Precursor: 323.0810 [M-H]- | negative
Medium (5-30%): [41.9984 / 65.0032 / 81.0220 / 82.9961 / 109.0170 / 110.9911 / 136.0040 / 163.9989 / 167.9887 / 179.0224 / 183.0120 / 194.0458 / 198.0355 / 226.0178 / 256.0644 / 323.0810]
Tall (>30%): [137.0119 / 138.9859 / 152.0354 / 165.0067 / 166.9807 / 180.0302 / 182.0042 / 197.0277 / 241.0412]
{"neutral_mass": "324.0892", "formula": "C13H16N4O4S", "fragments": "256.0644 C11H14NO4S-; 194.0458 C9H8NO4-; 41.9984 CNO-", "name": "2-(1H-1,2,3-triazol-5-ylsulfanyl)-N-(3,4,5-trimethoxyphenyl)acetamide", "smiles": "O=C(CSc1cn[nH]n1)Nc1cc(OC)c(OC)c(OC)c1", "instrument": "Orbitrap ID-X, MSn scans merged into one pseudo-MS2", "collision_energy": "merged NCE 20/30/40/60"}
